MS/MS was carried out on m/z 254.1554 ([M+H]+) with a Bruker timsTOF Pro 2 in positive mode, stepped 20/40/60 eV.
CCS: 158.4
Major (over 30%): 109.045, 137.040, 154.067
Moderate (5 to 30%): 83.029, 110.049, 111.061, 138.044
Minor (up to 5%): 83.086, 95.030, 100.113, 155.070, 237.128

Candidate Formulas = C14H20FNO2 (+1.3 ppm), C11H21F2NO3 (-3.3 ppm), C17H19NO (+5.8 ppm), C7H17F2N7O (+7.3 ppm), C14H23NOS (-7.6 ppm); 8 CHNOPSFCl formulas within 10 ppm
Formula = C14H20FNO2
Fragments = 154.067 C8H9FNO+, 137.040 C8H6FO+, 109.045 C7H6F+
Diagnostic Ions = 109.045 = fluorobenzyl
Smiles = c1(C)cc(F)ccc1C(=O)NC(C)(CO)CCC
Name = 4-fluoro-N-(1-hydroxy-2-methylpentan-2-yl)-2-methylbenzamide
